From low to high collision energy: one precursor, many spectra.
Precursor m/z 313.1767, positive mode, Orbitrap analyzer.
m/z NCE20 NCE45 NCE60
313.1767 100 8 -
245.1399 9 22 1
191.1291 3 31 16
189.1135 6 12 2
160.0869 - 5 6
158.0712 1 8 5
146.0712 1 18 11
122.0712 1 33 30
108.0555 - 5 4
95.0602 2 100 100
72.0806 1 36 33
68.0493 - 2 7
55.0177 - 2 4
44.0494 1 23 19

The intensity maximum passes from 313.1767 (C16H21N6O+) at low energy to 95.0602 (C5H7N2+) at high energy.
How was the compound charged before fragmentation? [M+H]+. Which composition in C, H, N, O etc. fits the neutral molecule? C16H20N6O. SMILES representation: CC(C(=O)N1CC2CN(c3ncccn3)CC2C1)n1cccn1.
